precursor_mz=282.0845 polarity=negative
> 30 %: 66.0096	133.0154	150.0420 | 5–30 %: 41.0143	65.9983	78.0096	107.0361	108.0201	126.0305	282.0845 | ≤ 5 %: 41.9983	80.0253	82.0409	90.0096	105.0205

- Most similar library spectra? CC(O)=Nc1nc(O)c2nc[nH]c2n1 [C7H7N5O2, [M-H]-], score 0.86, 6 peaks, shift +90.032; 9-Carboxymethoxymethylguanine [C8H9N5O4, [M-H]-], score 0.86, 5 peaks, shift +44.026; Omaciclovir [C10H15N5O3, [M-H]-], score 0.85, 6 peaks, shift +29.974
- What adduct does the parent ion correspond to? [M-H]-
- So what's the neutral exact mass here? 283.0917
- Which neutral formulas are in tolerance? C10H13N5O5 (+0.4 ppm), C16H11F2N3 (-1.2 ppm), C10H21NO4S2 (+2.0 ppm), C11H20ClFNO2P (+4.8 ppm); 13 CHNOPSFCl formulas within 5 ppm
- Which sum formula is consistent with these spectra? C10H13N5O5
- What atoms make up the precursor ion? C10H12N5O5-
- Assign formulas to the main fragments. 150.0420 C5H4N5O-, 133.0154 C5HN4O-, 107.0361 C4H3N4-, 41.9983 CNO-
- Diagnostic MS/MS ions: 41.9983 = cyanate
- How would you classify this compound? Nucleosides, nucleotides, and analogues > Purine nucleosides
- Which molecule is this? guanosine
- Best-matching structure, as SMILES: Nc1nc(=O)c2ncn(C3OC(CO)C(O)C3O)c2[nH]1
- Known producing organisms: Panax ginseng, Ophiocordyceps sinensis, Homo sapiens, Escherichia coli
- MS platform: Orbitrap ID-X, MSn scans merged into one pseudo-MS2
- Energy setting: merged NCE 20/30/40/60
